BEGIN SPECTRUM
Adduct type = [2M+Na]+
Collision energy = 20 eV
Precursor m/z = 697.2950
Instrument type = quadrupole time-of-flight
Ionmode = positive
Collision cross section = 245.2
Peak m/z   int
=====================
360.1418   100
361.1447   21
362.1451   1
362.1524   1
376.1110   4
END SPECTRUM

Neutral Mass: 337.1514
Formula: C16H18F3N5
Fragments: 360.1418 C16H18F3N5Na+
